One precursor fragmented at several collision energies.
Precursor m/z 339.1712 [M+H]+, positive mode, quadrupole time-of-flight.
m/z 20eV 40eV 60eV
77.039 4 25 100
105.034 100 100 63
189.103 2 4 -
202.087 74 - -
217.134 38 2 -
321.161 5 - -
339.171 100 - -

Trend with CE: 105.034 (C7H5O+) dominant early, 77.039 (C6H5+) dominant late.
For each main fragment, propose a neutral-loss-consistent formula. 217.134 C13H17N2O+; 202.087 C12H12NO2+; 105.034 C7H5O+; 77.039 C6H5+. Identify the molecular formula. C20H22N2O3. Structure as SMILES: CCOc1cccc(NC(=O)C2CCN(C(=O)c3ccccc3)C2)c1.
